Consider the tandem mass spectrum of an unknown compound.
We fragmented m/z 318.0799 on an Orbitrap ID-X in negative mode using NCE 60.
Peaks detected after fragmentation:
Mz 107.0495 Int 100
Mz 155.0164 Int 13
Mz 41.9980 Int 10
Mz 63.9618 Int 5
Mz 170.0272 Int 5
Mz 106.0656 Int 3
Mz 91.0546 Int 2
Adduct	[M-H]-
Formula	C16H17NO4S
Smiles	Cc1ccc(S(=O)(=O)NC(=O)COc2ccccc2C)cc1
